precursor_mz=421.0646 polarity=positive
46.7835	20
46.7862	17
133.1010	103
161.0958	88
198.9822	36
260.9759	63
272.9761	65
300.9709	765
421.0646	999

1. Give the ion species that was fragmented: [M+H]+
2. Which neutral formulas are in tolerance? C19H18Cl2N4OS (-1.2 ppm), C11H18FN2O12P (-1.9 ppm), C11H15F3N4O8S (+2.5 ppm); 149 CHNOPSFCl formulas within 5 ppm
3. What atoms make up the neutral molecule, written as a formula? C19H18Cl2N4OS
4. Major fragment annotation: 300.9709 C10H7Cl2N4OS+; 272.9761 C9H7Cl2N4S+; 260.9759 C8H7Cl2N4S+; 161.0958 C11H13O+; 133.1010 C10H13+
5. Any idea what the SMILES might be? Cc1cc(C)c(C(=O)CSc2nnc(-c3ccc(Cl)cc3Cl)n2N)c(C)c1
6. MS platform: Orbitrap ID-X
7. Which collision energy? NCE 20%
